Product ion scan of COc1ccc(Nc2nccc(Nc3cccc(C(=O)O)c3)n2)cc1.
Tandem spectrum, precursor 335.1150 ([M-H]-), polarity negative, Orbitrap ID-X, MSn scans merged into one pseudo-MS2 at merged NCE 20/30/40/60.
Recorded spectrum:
147.056 100
129.045 58
291.124 43 C17H15N4O-
276.100 34
132.032 30
335.113 20 C18H15N4O3-
117.045 18
200.070 16 C10H8N4O-
273.113 15 C17H13N4-
41.014 4
128.038 4
107.037 2
157.040 2
92.025 2 C4H2N3-
